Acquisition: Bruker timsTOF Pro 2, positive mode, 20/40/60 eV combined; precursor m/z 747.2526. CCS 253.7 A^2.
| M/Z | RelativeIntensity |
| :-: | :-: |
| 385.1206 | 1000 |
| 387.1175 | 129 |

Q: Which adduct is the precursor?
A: [2M+Na]+
Q: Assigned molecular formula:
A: C18H20ClFN4O
